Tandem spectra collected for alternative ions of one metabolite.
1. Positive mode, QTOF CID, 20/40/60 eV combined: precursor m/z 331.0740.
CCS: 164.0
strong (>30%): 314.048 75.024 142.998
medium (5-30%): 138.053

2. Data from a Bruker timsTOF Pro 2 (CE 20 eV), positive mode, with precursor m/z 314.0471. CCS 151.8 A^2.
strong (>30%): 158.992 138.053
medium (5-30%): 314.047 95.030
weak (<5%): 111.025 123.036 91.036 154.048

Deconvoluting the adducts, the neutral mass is 313.0402 from 331.0740 as [M+NH4]+; 313.0398 from 314.0471 as [M+H]+.
{"formula": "C11H11F4NO3S", "fragments": "from the [M+H]+ precursor, 138.053 C5H7F3N+; 123.036 C3H9NO2S+", "smiles": "c1(F)ccccc1S(=O)(=O)NC1(C(F)(F)F)CCOC1", "name": "2-fluoro-N-[3-(trifluoromethyl)oxolan-3-yl]benzene-1-sulfonamide"}
